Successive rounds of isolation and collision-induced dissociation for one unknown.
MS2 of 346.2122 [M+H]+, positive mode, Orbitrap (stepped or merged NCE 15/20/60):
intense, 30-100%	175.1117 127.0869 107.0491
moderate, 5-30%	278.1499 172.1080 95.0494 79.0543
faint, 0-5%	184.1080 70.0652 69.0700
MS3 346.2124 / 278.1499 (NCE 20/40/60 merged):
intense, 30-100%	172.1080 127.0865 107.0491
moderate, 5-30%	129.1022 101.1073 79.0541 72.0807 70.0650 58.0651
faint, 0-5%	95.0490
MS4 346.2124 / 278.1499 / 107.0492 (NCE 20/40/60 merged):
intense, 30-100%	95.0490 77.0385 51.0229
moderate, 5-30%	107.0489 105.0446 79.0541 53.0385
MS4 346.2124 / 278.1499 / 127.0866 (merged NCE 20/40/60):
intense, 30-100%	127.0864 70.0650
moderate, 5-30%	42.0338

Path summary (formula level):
C19H28N3O3+, minus C5H8 gives C14H20N3O3+, minus C7H13N3O2 gives C7H7O+
C19H28N3O3+, minus C5H8 gives C14H20N3O3+, minus C8H9NO2 gives C6H11N2O+
Which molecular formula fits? C19H27N3O3. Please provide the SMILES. CC1CN(C(=O)NCc2ccccc2OC2CCCC2)CC(=O)N1C.
